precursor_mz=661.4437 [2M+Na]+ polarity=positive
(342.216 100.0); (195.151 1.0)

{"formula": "C18H29N3O2", "fragments": "342.216 C18H29N3NaO2+", "groups": "tertiary amine, urea, benzene ring, morpholine", "smiles": "CC(C)CN1CCOC(CNC(=O)NCCc2ccccc2)C1", "name": "3-{[4-(2-methylpropyl)morpholin-2-yl]methyl}-1-(2-phenylethyl)urea", "instrument": "Bruker timsTOF Pro 2", "collision_energy": "20/40/60 eV combined", "ccs": "268.8"}
